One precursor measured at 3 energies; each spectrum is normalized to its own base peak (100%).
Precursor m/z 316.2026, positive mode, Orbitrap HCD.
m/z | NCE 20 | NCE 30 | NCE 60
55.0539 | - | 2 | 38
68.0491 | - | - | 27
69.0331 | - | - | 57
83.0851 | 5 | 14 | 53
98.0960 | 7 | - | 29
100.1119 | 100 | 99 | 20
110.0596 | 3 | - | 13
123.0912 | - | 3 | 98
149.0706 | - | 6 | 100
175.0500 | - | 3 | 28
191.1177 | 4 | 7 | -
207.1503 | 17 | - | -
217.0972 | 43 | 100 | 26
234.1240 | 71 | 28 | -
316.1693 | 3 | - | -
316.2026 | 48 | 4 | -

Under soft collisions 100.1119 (C6H14N+) leads; under hard collisions 149.0706 (C8H9N2O+) leads.
ADDUCT: [M+H]+
FRAGMENTS: 234.1240 C12H16N3O2+; 217.0972 C12H13N2O2+; 175.0500 C9H7N2O2+; 149.0706 C8H9N2O+; 123.0912 C7H11N2+; 110.0596 C6H8NO+; 100.1119 C6H14N+; 98.0960 C6H12N+
FORMULA: C18H25N3O2
SMILES: Cc1ccc(NC(=O)NC2CCCCC2)cc1NC(=O)C1CC1
